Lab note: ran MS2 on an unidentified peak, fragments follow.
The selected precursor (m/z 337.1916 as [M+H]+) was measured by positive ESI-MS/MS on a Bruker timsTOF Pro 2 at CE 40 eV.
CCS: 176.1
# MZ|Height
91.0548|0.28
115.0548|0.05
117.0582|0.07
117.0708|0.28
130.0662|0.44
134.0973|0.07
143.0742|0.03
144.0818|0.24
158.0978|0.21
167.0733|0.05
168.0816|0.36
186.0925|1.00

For [M+H]+ the neutral molecule weighs 337.1916 - 1.0073 = 336.1843.
Taking C21H24N2O2 from the 31 candidates at 10 ppm (+1.6 ppm error, RDBE 11).
Interpreting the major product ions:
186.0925 C12H12NO+, loss of C9H13NO
168.0816 C12H10N+, loss of C9H15NO2
158.0978 C11H12N+, loss of C10H13NO2
144.0818 C10H10N+, loss of C11H15NO2
130.0662 C9H8N+, loss of C12H17NO2; indolylmethyl (quinolinium)
117.0708 C9H9+, loss of C12H16N2O2
91.0548 C7H7+, loss of C14H18N2O2; benzyl/tropylium
Fragment-to-structure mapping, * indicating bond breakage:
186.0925 *C(=O)CCCc1c[nH]c2ccccc12
158.0978 *CCCc1c[nH]c2ccccc12
144.0818 *CCc1c[nH]c2ccccc12
130.0662 *Cc1c[nH]c2ccccc12
Formula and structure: C21H24N2O2; O=C(CCCc1c[nH]c2ccccc12)NCC(O)Cc1ccccc1
